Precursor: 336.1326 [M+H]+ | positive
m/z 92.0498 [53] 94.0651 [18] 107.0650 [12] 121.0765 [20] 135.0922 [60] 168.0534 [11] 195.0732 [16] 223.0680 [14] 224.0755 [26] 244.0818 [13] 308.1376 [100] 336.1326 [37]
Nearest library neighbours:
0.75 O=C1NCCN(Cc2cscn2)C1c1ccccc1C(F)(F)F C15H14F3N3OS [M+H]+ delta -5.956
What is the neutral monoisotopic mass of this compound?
335.1245
Suggest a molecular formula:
C17H16F3N3O
Determine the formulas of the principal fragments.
308.1376 C16H17F3N3+; 224.0755 C11H10F2N2O+; 223.0680 C11H9F2N2O+; 195.0732 C10H9F2N2+; 135.0922 C8H11N2+; 121.0765 C7H9N2+; 94.0651 C6H8N+; 92.0498 C6H6N+
What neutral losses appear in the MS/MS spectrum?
CO (carbon monoxide) to 308.1376
Q: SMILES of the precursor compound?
O=C1NCCN(Cc2ccccn2)C1c1ccccc1C(F)(F)F
Identity:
4-[(pyridin-2-yl)methyl]-3-[2-(trifluoromethyl)phenyl]piperazin-2-one
Which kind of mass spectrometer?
Bruker timsTOF Pro 2
Which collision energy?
stepped 20/40/60 eV
Collision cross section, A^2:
168.1
